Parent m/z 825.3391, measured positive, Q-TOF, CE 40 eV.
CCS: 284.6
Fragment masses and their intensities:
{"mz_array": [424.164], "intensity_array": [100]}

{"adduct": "[2M+Na]+", "formula": "C24H23N3O3", "fragments": "424.164 C24H23N3NaO3+"}
